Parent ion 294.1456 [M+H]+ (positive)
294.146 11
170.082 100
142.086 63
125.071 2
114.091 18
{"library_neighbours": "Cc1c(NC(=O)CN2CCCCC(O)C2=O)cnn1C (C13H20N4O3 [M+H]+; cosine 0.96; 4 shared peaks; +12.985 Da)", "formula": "C14H19N3O4", "fragments": "170.082 C8H12NO3+, 142.086 C7H12NO2+, 114.091 C6H12NO+", "rdbe": "7", "smiles": "COc1ccc(NC(=O)CN2CCCCC(O)C2=O)cn1", "instrument": "Bruker timsTOF Pro 2", "collision_energy": "20 eV", "ccs": "171.4"}
